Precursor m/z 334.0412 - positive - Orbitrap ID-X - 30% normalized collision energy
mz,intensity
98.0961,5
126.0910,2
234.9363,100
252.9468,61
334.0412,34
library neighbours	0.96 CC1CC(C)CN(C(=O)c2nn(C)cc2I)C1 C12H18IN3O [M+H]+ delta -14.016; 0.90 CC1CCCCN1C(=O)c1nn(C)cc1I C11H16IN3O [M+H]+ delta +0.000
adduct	[M+H]+
formula	C11H16IN3O
fragments	234.9363 C5H4IN2O+; 98.0961 C6H12N+
smiles	C1CCC(C)CN1C(=O)c1nn(C)cc1I
